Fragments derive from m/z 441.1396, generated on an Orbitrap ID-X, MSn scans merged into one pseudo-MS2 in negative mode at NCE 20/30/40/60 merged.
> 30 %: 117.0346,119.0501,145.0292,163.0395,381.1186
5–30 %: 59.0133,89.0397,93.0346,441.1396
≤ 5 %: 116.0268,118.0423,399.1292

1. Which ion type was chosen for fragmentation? [M-H]-
2. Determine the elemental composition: C20H26O11
3. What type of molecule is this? Glycerolipids
4. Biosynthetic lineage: Shikimates and Phenylpropanoids > Phenylpropanoids (C6-C3)
5. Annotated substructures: ester; phenol; alcohol; glycoside; benzene ring
6. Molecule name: Regaloside I
7. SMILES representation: CC(=O)OCC(COC1OC(CO)C(O)C(O)C1O)OC(=O)C=Cc1ccc(O)cc1
8. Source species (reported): Lilium auratum
